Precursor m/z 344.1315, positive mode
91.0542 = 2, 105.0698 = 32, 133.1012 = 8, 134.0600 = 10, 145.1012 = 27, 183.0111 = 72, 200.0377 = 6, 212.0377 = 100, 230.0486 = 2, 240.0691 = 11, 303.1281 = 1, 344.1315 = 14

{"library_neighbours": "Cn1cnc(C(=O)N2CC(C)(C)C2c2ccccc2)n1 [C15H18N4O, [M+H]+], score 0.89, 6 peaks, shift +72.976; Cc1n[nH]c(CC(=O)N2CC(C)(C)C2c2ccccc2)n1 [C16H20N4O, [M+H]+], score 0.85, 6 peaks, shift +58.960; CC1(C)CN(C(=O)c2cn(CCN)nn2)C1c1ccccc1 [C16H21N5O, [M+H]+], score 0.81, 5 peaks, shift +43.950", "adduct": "[M+H]+", "candidate_formulas": "C19H21NO3S (0.0 ppm), C17H15F2N5O (-0.7 ppm), C19H19ClFN3 (-2.7 ppm); 30 CHNOPSFCl formulas within 5 ppm", "formula": "C19H21NO3S", "fragments": "212.0377 C9H10NO3S+, 183.0111 C8H7O3S+, 145.1012 C11H13+", "smiles": "CC1(C)CN(C(=O)c2ccc(S(C)(=O)=O)cc2)C1c1ccccc1", "instrument": "Orbitrap ID-X", "collision_energy": "NCE 15"}
